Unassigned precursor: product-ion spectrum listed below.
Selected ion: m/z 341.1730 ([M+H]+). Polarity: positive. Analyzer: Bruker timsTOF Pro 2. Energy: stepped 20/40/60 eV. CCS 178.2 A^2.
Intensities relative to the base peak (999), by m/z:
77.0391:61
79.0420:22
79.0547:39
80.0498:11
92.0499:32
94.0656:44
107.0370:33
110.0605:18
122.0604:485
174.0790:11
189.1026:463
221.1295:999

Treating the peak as [M+H]+ leaves a neutral of 341.1730 - 1.0073 = 340.1657 Da.
Note: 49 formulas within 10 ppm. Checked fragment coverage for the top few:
C17H20N6O2 +2.8 ppm, 100%
C12H21ClN10 +5.3 ppm, 100%
C16H24N2O6 +6.7 ppm, 100%
Fragment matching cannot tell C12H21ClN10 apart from C17H20N6O2; the correct formula is C17H20N6O2 (+2.8 ppm, RDBE 11).
Key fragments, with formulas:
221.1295 C12H17N2O2+, loss of C5H4N4
189.1026 C11H13N2O+, loss of C6H8N4O
122.0604 C7H8NO+, loss of C10H13N5O
94.0656 C6H8N+, loss of C11H13N5O2
92.0499 C6H6N+, loss of C11H15N5O2
77.0391 C6H5+, loss of C11H16N6O2
Annotated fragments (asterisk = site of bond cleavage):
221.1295 *C1CC(OC)CN1Cc1cccc(OC)n1
122.0604 *Cc1cccc(OC)n1
94.0656 *Cc1cccc(*)n1
92.0499 *Cc1cccc(*)n1
Confirmed: COc1cccc(CN2CC(OC)CC2c2nnc3cnccn23)n1 (C17H20N6O2).
The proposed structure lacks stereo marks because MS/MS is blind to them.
